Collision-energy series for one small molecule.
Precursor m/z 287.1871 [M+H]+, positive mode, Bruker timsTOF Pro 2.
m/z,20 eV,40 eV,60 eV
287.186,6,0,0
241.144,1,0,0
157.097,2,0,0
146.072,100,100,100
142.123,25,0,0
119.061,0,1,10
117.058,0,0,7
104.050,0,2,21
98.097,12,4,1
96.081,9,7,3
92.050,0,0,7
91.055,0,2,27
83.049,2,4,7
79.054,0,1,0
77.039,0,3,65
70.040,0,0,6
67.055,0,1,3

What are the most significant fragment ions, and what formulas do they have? 146.072 C8H8N3+, 142.123 C8H16NO+, 98.097 C6H12N+, 77.039 C6H5+. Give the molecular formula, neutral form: C16H22N4O. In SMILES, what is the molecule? CCOC1CC(CNCc2nncn2-c2ccccc2)C1. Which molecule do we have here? [(3-ethoxycyclobutyl)methyl][(4-phenyl-4H-1,2,4-triazol-3-yl)methyl]amine.
